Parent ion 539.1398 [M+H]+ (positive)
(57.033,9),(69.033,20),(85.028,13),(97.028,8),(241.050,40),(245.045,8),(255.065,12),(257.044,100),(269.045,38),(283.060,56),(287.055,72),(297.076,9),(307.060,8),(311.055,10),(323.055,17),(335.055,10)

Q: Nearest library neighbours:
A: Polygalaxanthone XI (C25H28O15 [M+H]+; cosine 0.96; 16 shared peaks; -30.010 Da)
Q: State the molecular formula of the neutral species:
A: C24H26O14
Q: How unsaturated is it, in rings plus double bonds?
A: 12
Q: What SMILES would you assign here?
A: O=c1c2cc(O)ccc2oc2cc(O)c(C3OC(CO)C(O)C(O)C3OC3OCC(O)(CO)C3O)c(O)c12
Q: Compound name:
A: Sibiricaxanthone B
Q: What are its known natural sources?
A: Polygala sibirica, Polygala tenuifolia
Q: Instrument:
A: Orbitrap ID-X
Q: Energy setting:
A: NCE 60
